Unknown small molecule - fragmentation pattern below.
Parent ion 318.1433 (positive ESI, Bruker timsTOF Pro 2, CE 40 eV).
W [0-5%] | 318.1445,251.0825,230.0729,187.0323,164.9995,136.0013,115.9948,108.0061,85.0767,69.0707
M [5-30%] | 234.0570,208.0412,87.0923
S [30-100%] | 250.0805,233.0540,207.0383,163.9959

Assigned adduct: [M+H]+. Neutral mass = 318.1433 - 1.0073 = 317.1360 Da.
Formula: C14H18F3N3O2, +2.9 ppm, RDBE 6 (one of 39 candidates at 10 ppm).
MS2 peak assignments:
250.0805 C9H11F3N3O2+, loss of C5H8
233.0540 C9H8F3N2O2+, loss of C5H11N
207.0383 C7H6F3N2O2+, loss of C7H13N
163.9959 C5HF3NO2+, loss of C9H18N2
87.0923 C4H11N2+, loss of C10H8F3NO2
Fragment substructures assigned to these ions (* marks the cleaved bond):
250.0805 *N1CCN(C(=O)c2conc2C(F)(F)F)CC1
233.0540 *CCN(CC*)C(=O)c1conc1C(F)(F)F
163.9959 *C(=O)c1conc1C(F)(F)F
87.0923 *N1CCN(*)CC1
Conclusion: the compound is O=C(c1conc1C(F)(F)F)N1CCN(C2CCCC2)CC1, formula C14H18F3N3O2.
